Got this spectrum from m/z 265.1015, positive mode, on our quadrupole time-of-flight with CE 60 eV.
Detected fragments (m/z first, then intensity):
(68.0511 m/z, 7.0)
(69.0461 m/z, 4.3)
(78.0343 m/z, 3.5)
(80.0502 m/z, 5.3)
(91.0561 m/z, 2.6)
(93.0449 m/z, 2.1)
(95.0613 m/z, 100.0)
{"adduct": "[M+H]+", "neutral_mass": "264.0932", "precursor_ion": "C13H17N2O2S+", "fragments": "95.0613 C5H7N2+, 80.0502 C5H6N+, 78.0343 C5H4N+, 69.0461 C3H5N2+", "formula": "C13H16N2O2S", "rdbe": "7", "groups": "benzene ring, pyrazole", "smiles": "c1[nH]ncc1CCS(=O)(=O)c1ccc(C)c(C)c1"}
